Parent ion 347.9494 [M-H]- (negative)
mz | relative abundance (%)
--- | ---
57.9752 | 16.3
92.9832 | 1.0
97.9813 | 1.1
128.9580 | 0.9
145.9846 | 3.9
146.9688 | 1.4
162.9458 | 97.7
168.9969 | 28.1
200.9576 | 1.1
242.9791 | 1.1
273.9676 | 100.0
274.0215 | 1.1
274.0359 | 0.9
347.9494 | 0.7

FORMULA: C11H9ClFN3OS3
RDBE: 8
GROUPS: amide, thioether, benzene ring, aryl fluoride, aryl chloride
SMILES: n1c(SC)nsc1SCC(=O)Nc1ccc(F)c(Cl)c1
INSTRUMENT: Orbitrap ID-X
COLLISION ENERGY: 30% (normalized)
